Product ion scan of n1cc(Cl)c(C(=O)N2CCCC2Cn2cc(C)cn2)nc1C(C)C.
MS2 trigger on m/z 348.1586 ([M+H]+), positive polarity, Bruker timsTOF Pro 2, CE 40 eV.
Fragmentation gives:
major (30-100%) | 112.9904, 155.0376, 266.1058
moderate (5-30%) | 110.0602, 202.1346, 238.1109
minor (0-5%) | 85.9793, 183.0327, 212.0587
Collision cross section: 185.4
